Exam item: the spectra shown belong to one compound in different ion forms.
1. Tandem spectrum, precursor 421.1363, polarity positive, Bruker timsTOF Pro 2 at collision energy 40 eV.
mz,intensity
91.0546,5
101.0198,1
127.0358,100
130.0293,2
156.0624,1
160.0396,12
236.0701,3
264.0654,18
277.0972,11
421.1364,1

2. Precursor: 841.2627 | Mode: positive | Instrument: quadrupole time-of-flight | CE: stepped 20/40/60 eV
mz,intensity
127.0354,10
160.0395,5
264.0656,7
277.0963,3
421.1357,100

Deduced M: 420.1290 from 421.1363 as [M+H]+, 420.1277 from 841.2627 as [2M+H]+.
formula: C24H18F2N2O3
fragments: from the [2M+H]+ precursor, 421.1357 C24H19F2N2O3+, 264.0656 C16H10NO3+, 160.0395 C9H6NO2+, 127.0354 C7H5F2+
smiles: C1(=O)c2ccccc2C(=O)N1Cc1ccc(C(=O)N(C)Cc2ccc(F)c(F)c2)cc1
